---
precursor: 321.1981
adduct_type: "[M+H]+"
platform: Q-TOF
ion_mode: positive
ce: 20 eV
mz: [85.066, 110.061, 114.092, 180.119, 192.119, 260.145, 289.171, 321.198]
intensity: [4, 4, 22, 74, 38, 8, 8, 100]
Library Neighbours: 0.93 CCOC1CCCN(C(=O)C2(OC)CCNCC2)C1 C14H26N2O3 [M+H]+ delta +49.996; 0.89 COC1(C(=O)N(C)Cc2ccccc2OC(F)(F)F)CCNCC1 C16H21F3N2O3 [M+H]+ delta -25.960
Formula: C18H25FN2O2
Smiles: COC1(C(=O)N2CCC(Cc3ccc(F)cc3)C2)CCNCC1
Name: 4-{3-[(4-fluorophenyl)methyl]pyrrolidine-1-carbonyl}-4-methoxypiperidine
